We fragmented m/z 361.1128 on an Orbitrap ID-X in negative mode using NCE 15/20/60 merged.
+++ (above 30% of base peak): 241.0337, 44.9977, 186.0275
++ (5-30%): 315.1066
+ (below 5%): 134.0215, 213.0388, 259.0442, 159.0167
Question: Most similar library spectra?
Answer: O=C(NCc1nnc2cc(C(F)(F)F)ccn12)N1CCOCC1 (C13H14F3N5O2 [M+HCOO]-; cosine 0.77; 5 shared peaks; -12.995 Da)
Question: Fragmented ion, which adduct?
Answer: [M+HCOO]-
Question: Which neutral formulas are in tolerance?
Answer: C13H15F3N4O2 (-0.4 ppm), C10H22ClFN4O2S (+3.1 ppm), C9H25N4O2PS2 (-3.3 ppm), C17H23Cl2F (-4.7 ppm), C16H22F2S2 (+4.7 ppm); 28 CHNOPSFCl formulas within 5 ppm
Question: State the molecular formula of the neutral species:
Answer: C13H15F3N4O2
Question: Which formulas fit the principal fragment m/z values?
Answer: 315.1066 C13H14F3N4O2-; 213.0388 C8H4F3N4-; 186.0275 C7H3F3N3-; 44.9977 CHO2-
Question: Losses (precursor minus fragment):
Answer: CH2O2 (formic acid from the adduct) to 315.1066
Question: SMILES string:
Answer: CC(C)(C)OC(=O)NCc1nnc2cc(C(F)(F)F)ccn12
Question: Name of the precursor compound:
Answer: tert-butyl n-{[7-(trifluoromethyl)-[1,2,4]triazolo[4,3-a]pyridin-3-yl]methyl}carbamate
